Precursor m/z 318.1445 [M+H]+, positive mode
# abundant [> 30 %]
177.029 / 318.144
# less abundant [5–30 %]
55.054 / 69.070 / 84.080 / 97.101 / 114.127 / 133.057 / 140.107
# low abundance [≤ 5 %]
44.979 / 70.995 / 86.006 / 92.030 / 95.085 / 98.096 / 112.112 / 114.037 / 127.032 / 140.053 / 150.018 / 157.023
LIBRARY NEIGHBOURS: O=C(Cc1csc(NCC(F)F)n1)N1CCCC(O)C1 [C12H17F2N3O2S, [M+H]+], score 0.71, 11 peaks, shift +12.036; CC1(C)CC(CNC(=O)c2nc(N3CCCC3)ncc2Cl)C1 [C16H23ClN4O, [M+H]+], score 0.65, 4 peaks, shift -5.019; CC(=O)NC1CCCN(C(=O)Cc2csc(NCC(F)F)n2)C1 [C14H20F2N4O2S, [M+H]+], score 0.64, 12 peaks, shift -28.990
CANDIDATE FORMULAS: C14H21F2N3OS (-0.4 ppm), C11H20ClN7O2 (+1.6 ppm), C11H19F4N3O3 (+3.1 ppm), C9H16FN9O3 (+3.8 ppm), C13H20FN3O5 (-4.7 ppm); 19 CHNOPSFCl formulas within 5 ppm
FORMULA: C14H21F2N3OS
FRAGMENTS: 177.029 C6H7F2N2S+, 84.080 C5H10N+, 55.054 C4H7+
DIAGNOSTIC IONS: 84.080 = tetrahydropyridinium (piperidine type)
SMILES: CC1CCCN(C(=O)Cc2csc(NCC(F)F)n2)C1C
NAME: 2-{2-[(2,2-difluoroethyl)amino]-1,3-thiazol-4-yl}-1-(2,3-dimethylpiperidin-1-yl)ethan-1-one
INSTRUMENT: Orbitrap ID-X
COLLISION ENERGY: stepped or merged NCE 15/20/45/60
